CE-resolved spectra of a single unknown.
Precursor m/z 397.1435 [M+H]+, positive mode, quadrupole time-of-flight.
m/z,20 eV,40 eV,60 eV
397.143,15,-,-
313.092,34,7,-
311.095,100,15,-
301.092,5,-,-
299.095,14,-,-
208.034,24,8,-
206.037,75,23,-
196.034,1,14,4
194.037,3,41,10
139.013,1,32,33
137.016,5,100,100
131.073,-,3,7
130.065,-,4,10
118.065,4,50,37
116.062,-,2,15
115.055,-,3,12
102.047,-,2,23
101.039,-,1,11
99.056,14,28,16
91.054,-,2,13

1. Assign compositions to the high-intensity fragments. 311.095 C18H16ClN2O+; 299.095 C17H16ClN2O+; 206.037 C11H9ClNO+; 194.037 C10H9ClNO+; 130.065 C9H8N+; 118.065 C8H8N+; 116.062 C9H8+; 115.055 C9H7+
2. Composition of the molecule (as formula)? C21H21ClN4O2
3. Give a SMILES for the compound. C1CN(Cc2ccccc2NCc2nc(C)c(-c3ccc(Cl)cc3)o2)C(=O)N1
